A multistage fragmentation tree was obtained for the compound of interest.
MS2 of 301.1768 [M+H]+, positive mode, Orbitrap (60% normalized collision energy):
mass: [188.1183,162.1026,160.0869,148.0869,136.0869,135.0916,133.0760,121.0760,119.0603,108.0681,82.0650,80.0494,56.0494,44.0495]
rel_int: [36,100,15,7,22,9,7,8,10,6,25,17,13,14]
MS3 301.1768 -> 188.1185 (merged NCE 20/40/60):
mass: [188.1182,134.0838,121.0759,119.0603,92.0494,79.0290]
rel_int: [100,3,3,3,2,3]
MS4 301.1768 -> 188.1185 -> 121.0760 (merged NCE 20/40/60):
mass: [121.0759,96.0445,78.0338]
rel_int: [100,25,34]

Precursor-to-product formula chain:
C15H21N6O+ -(C4H7N3O)-> C11H14N3+ -(C4H5N)-> C7H9N2+
formula	C15H20N6O
smiles	Cc1nc(CN2CCN(c3ccc(C4CC4)nn3)CC2)no1
